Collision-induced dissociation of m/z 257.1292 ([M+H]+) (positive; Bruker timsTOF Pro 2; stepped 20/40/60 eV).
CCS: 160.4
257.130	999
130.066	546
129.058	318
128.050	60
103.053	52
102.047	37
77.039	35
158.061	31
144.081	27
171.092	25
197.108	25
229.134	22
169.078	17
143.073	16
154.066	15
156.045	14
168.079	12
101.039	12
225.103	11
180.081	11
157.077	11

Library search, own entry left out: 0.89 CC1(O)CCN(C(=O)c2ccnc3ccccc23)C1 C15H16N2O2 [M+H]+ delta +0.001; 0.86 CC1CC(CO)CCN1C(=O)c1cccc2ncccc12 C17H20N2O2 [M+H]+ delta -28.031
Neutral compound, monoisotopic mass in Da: 256.1212
Formula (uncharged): C15H16N2O2
Can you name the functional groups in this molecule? amide, methoxy, benzene ring, pyridine, pyrrolidine
Resolved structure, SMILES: COC1CCN(C(=O)c2ccnc3ccccc23)C1
